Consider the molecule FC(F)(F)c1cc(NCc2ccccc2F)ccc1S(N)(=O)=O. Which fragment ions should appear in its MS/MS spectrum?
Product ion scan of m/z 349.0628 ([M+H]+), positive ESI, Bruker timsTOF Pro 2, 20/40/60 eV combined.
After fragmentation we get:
masses = [83.029,109.045,160.037,269.082]
heights = [0.07,1.00,0.03,0.05]
CCS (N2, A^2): 167.4
